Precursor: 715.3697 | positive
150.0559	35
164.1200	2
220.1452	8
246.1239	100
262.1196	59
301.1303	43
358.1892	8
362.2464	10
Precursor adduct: [2M+H]+. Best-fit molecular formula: C18H23N5O3. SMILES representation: Cc1ocnc1CNC(=O)C1CC(=O)N(C2CC2)C1c1cnn(C)c1C. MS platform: Bruker timsTOF Pro 2. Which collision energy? 40 eV. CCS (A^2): 274.0.
